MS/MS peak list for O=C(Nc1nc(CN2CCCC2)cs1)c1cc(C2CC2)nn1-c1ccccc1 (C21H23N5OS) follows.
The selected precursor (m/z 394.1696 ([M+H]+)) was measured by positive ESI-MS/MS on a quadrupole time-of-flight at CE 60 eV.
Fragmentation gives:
116.051, 40 | 117.059, 22 | 128.057, 23 | 129.070, 33 | 155.062, 51 <C7H11N2S+> | 156.081, 31 | 168.069, 59 <C11H8N2+> | 182.084, 39 <C12H10N2+> | 211.087, 999 <C13H11N2O+> | 229.098, 21
Ion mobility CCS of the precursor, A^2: 207.6
